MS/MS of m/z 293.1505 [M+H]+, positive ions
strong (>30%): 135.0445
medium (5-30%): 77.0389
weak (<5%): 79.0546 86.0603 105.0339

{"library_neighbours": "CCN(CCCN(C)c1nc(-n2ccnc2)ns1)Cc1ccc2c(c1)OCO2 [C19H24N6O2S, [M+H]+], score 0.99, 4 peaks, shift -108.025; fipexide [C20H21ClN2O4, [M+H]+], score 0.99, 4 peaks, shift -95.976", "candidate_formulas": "C18H19F3 (-2.3 ppm), C15H20N2O4 (+3.1 ppm), C15H20F4O (-6.2 ppm), C8H17FN8O3 (+8.4 ppm), C14H23F2O2P (+9.8 ppm); 24 CHNOPSFCl formulas within 10 ppm", "formula": "C15H20N2O4", "precursor_ion": "C15H21N2O4+", "fragments": "135.0445 C8H7O2+, 79.0546 C6H7+, 77.0389 C6H5+", "smiles": "CCN(Cc1ccc2c(c1)OCO2)C(=O)C1CC(O)CN1", "instrument": "Bruker timsTOF Pro 2", "collision_energy": "40 eV", "ccs": "169.1"}
